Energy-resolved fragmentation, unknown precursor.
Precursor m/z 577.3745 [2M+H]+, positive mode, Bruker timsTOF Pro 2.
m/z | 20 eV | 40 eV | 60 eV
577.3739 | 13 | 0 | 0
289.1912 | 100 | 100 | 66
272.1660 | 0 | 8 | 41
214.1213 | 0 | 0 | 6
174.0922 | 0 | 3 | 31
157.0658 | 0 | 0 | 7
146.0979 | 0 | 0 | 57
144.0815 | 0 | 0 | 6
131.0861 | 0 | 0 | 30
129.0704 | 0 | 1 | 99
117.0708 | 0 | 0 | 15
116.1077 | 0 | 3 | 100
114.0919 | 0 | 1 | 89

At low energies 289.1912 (C17H25N2O2+) dominates the spectrum; 116.1077 (C6H14NO+) does so at high energies.
{"fragments": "289.1912 C17H25N2O2+, 272.1660 C17H22NO2+, 174.0922 C11H12NO+, 146.0979 C10H12N+, 131.0861 C10H11+, 129.0704 C10H9+, 117.0708 C9H9+, 116.1077 C6H14NO+", "formula": "C17H24N2O2", "smiles": "CC1CN(C(=O)Cc2cccc3c2CCNC3)C(C)CO1", "name": "1-(2,5-dimethylmorpholin-4-yl)-2-(1,2,3,4-tetrahydroisoquinolin-5-yl)ethan-1-one"}
